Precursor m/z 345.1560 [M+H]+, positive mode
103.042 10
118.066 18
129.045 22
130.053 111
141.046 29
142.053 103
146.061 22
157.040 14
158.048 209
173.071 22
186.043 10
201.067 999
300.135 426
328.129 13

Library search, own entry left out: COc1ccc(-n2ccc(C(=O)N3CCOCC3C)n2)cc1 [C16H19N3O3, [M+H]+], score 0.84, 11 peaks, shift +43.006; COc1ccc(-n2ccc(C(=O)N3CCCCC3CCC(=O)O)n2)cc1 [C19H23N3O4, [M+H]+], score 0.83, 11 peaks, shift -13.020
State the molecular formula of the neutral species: C17H20N4O4
Write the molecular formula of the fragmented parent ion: C17H21N4O4+
Double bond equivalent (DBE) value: 10
Connectivity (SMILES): COc1ccc(-n2ccc(C(=O)N3CC(OC)CC3C(N)=O)n2)cc1
Which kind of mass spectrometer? Bruker timsTOF Pro 2
Energy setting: 20/40/60 eV combined
Collision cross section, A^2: 182.3
